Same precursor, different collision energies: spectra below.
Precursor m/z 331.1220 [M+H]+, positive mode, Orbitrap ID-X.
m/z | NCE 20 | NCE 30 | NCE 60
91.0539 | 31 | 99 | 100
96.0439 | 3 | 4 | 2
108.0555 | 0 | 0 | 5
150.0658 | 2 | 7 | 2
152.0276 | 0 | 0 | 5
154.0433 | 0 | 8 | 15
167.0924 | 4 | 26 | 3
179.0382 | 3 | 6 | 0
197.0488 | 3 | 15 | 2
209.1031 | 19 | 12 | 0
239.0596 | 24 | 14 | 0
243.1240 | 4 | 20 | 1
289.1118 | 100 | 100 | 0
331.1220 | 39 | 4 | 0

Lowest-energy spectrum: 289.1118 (C14H17N4OS+) on top. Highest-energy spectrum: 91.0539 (C7H7+) on top.
Give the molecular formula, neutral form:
C16H18N4O2S
Resolved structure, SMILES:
C1SCc2c1nn(CC(=O)NCc1ccccc1)c2NC(C)=O
